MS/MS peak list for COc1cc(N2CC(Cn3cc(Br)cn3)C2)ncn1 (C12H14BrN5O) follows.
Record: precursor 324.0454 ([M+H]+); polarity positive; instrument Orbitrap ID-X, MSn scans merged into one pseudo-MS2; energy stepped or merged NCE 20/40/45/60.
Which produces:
m/z 324.045, Int. 100;
m/z 178.097, Int. 77;
m/z 137.071, Int. 54;
m/z 138.066, Int. 34;
m/z 198.986, Int. 27;
m/z 68.013, Int. 14;
m/z 79.029, Int. 12;
m/z 67.054, Int. 9;
m/z 158.955, Int. 8;
m/z 52.018, Int. 7;
m/z 119.060, Int. 6;
m/z 44.049, Int. 4
